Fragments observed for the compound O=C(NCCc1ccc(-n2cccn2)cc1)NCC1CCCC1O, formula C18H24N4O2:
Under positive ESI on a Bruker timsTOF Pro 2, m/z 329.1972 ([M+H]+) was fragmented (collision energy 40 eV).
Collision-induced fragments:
strong (>30%): 81.0706 98.0969 171.0923 214.0985
medium (5-30%): 79.0548 116.1075 144.0816
weak (<5%): 158.0849
